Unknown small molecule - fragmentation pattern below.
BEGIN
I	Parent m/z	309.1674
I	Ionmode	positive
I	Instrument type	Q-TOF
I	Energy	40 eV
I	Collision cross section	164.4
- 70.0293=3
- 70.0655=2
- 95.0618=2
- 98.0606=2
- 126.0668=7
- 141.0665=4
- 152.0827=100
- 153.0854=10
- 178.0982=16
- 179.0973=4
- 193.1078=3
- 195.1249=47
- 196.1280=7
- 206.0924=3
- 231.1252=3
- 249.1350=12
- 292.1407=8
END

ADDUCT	[M+H]+
FORMULA	C13H20N6O3
SMILES	COc1ccnc(N2CCN(C(=O)CCNC(N)=O)CC2)n1
